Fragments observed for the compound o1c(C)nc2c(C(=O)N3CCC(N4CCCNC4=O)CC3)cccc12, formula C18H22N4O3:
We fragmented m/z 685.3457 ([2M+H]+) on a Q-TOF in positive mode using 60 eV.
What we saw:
mz,intensity,formula
343.176,40,C18H23N4O3+
260.106,6,
189.066,14,C10H9N2O2+
166.134,16,C9H16N3+
160.039,100,C9H6NO2+
101.070,3,C4H9N2O+
